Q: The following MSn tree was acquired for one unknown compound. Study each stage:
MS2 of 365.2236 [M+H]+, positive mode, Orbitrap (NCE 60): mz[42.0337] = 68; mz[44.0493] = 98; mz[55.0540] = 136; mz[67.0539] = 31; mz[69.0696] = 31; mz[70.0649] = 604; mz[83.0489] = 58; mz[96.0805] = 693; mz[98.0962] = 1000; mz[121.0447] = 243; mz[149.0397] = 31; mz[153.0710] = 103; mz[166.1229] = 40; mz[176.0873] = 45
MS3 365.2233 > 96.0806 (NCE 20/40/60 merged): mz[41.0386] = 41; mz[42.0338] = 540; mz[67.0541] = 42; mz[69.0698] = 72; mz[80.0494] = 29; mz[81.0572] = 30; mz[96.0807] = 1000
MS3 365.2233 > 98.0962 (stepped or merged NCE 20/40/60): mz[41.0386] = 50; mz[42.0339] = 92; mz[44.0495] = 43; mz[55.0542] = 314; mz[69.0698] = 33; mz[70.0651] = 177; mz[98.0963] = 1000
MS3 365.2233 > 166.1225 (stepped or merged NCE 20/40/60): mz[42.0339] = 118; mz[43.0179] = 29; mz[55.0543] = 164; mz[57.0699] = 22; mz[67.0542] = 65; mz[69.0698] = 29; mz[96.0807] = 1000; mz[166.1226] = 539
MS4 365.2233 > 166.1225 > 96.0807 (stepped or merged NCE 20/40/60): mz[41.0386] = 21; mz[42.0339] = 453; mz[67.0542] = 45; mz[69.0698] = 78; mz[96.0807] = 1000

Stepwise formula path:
C20H30FN2O3+ -(C14H20FNO3)-> C6H10N+
C20H30FN2O3+ -(C14H18FNO3)-> C6H12N+
C20H30FN2O3+ -(C10H14FNO2)-> C10H16NO+ -(C4H6O)-> C6H10N+
Question: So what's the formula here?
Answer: C20H29FN2O3
Question: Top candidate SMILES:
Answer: COC(C)(C(=O)NC1CCN(CC2CCOC2)CC1)c1ccccc1F
